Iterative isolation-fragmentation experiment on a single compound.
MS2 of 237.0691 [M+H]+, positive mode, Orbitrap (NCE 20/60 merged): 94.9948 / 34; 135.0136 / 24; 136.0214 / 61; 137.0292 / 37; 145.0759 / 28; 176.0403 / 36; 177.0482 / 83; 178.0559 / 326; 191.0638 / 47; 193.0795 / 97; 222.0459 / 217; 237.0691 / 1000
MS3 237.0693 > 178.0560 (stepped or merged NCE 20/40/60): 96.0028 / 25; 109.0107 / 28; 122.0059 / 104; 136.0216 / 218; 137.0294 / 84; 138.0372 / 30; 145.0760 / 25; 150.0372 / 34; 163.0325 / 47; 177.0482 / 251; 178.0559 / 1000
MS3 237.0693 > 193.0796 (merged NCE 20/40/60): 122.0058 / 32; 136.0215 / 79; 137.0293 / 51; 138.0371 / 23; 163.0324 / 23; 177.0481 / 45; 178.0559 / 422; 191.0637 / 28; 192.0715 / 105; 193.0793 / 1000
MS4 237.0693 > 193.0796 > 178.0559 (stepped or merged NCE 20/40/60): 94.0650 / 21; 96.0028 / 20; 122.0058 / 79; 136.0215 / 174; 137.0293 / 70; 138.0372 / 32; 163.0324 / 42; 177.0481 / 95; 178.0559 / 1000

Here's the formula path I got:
C11H13N2O2S+ -(C2H3O2)-> C9H10N2S+
C11H13N2O2S+ -(CO2)-> C10H13N2S+ -(CH3)-> C9H10N2S+
Question: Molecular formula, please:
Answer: C11H12N2O2S
Question: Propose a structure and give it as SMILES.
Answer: n1c(CC)nc2sc(C(=O)O)c(C)c2c1C
